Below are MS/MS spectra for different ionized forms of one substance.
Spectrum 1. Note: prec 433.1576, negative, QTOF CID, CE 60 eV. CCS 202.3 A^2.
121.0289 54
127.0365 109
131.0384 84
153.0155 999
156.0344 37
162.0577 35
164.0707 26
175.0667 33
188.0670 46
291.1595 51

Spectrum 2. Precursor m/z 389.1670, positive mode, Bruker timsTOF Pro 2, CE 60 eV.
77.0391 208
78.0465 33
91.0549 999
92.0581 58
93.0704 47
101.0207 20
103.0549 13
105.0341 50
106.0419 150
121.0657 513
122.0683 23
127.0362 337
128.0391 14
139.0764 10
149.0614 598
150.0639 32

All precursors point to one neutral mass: 388.1594 from 433.1576 as [M+HCOO]-, 388.1597 from 389.1670 as [M+H]+.
Provide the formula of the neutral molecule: C21H22F2N2O3. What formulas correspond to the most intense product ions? from the [M+H]+ precursor, 127.0362 C7H5F2+; 93.0704 C7H9+; 78.0465 C6H6+; 77.0391 C6H5+. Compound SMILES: COc1cc(C(=O)N2CCN(C(=O)Cc3ccc(F)c(F)c3)CC2)ccc1C.
